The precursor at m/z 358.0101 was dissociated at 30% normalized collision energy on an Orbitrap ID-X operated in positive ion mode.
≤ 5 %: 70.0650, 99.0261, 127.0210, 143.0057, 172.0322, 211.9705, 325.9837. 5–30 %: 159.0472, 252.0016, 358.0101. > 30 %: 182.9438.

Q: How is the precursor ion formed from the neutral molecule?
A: [M+H]+
Q: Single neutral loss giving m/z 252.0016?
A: C3H6O2S
Q: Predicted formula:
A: C14H16BrNO3S
Q: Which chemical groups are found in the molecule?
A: ester, amide, methoxy, thioether, benzene ring, pyrrolidine, aryl bromide
Q: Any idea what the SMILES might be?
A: COC(=O)CSC1CCN(C(=O)c2cccc(Br)c2)C1
